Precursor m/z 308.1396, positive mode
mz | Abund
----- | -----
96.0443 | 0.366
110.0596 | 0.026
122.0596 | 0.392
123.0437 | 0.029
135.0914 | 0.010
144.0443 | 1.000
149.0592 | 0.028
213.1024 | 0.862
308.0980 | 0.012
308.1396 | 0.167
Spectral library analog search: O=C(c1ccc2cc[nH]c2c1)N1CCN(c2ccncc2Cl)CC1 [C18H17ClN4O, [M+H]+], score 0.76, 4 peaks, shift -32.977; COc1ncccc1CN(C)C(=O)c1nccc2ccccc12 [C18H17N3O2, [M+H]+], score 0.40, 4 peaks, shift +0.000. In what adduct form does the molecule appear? [M+H]+. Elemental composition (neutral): C18H17N3O2. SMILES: O=C(c1cc2ccccn2c1)N1CCC(Oc2ccncc2)C1. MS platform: Orbitrap ID-X. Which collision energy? 20% (normalized).
